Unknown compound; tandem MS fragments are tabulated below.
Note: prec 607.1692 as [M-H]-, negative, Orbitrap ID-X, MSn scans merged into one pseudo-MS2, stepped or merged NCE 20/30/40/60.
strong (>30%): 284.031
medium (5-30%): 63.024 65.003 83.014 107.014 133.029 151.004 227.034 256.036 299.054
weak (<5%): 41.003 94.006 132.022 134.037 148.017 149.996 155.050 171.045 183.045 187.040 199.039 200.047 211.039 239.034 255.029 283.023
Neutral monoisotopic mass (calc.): 608.1741
Assign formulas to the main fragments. 299.054 C16H11O6-, 284.031 C15H8O6-, 63.024 C5H3-
What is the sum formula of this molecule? C28H32O15
What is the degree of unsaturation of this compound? 13
To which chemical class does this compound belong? Flavonoids / Flavonoid glycosides
What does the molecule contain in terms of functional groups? phenol, alcohol, methoxy, glycoside, benzene ring
Enter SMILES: COc1cc(-c2cc(=O)c3c(O)cc(OC4OC(CO)C(O)C(O)C4OC4OC(C)C(O)C(O)C4O)cc3o2)ccc1O
Title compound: 7-O-[alpha-L-rhamnosyl-(1->2)-beta-D-glucosyl]chrysoeriol
